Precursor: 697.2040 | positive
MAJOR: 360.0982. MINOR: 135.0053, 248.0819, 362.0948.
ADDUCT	[2M+Na]+
FORMULA	C17H20ClNO4
RDBE	8
SMILES	C1COCCC1(CNC(=O)C1CC1C(=O)O)c1cccc(Cl)c1
INSTRUMENT	Bruker timsTOF Pro 2
COLLISION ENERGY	stepped 20/40/60 eV
CCS	253.9
